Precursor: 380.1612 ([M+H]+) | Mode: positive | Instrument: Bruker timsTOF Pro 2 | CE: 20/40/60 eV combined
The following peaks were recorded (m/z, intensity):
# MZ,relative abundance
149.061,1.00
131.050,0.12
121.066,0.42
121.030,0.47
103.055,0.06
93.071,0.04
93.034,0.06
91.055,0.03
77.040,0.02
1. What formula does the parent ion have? C21H22N3O4+
2. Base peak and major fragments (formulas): 149.061 C9H9O2+, 131.050 C9H7O+, 121.066 C8H9O+, 121.030 C7H5O2+, 93.034 C6H5O+
3. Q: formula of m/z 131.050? C9H7O+
4. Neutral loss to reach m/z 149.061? C12H13N3O2
5. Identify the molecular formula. C21H21N3O4
6. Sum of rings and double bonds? 13
7. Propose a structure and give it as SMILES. CCOc1ccccc1C(=O)N1CCOCC1c1nc(-c2ccccc2)no1
8. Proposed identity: 4-(2-ethoxybenzoyl)-3-(3-phenyl-1,2,4-oxadiazol-5-yl)morpholine
